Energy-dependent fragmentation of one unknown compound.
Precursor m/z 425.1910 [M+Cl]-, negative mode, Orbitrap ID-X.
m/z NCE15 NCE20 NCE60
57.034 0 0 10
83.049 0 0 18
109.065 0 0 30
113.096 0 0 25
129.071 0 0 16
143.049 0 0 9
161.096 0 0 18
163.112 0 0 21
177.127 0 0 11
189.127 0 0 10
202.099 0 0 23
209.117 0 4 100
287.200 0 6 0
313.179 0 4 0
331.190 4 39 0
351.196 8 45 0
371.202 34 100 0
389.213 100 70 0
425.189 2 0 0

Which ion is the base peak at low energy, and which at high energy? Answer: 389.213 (C20H31F2O5-) and 209.117 (C12H17O3-), respectively.
Q: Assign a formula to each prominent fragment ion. 389.213 C20H31F2O5-, 371.202 C20H29F2O4-, 209.117 C12H17O3-, 202.099 C13H14O2-, 189.127 C13H17O-, 177.127 C12H17O-, 163.112 C11H15O-, 161.096 C11H13O-
Anyone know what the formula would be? C20H32F2O5
Best-matching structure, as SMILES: O=C1CC(O)C(CCC(=O)C(F)(F)CCCC)C1CCCCCCC(=O)O
Identified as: Prostan-1-oic acid, 16,16-difluoro-11-hydroxy-9,15-dioxo-, (11alpha)-
